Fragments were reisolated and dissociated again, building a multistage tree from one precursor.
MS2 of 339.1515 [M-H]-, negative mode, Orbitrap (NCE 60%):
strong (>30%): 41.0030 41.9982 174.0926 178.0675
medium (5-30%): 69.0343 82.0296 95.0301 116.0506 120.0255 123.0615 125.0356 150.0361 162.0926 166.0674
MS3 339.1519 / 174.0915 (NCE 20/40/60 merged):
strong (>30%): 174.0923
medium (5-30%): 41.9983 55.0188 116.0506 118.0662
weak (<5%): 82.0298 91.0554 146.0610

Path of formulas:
C20H20FN2O2-, minus C9H8FNO gives C11H12NO-
Neutral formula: C20H21FN2O2. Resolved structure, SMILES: Cc1ccc(CN2CC(C(=O)CNc3ccc(F)cc3)CC2=O)cc1.
